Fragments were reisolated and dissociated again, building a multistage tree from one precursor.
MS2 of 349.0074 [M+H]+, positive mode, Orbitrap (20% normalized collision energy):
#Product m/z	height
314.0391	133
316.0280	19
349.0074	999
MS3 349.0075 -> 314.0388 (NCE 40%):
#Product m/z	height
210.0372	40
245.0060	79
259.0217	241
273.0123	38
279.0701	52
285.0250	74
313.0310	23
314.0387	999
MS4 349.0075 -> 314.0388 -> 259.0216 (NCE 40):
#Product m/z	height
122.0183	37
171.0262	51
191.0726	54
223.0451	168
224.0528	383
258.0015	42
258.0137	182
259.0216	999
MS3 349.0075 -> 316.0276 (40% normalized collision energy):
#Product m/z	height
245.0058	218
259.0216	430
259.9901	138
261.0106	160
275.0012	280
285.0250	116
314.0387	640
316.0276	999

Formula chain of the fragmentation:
C15H11Cl2N4S+ -(Cl)-> C15H11ClN4S+
C15H11Cl2N4S+ -(HS)-> C15H10Cl2N4+
1. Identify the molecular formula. C15H10Cl2N4S
2. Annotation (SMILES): Cc1nnc2n1-c1sc(Cl)cc1C(c1ccccc1Cl)=NC2
